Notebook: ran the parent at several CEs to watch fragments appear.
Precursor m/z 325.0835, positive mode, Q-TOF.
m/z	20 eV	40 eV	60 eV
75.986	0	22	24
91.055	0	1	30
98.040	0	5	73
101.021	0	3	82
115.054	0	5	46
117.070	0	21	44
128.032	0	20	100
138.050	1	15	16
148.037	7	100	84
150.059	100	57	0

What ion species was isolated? [M+H]+
Which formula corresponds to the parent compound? C12H15F3N2O3S
SMILES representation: CCCCS(=O)(=O)NCC(=O)Nc1ccc(F)c(F)c1F
